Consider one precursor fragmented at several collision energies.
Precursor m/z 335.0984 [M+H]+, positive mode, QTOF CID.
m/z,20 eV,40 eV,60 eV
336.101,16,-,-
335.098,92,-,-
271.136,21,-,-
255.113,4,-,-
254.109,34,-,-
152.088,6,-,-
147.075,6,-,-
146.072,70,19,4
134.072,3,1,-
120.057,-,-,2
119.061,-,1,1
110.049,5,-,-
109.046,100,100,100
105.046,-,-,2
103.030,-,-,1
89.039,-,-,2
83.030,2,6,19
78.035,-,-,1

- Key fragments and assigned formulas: 109.046 C7H6F+
- Suggest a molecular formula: C15H15FN4O2S
- Resolved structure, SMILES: N#Cc1cccnc1NCCNS(=O)(=O)Cc1cccc(F)c1
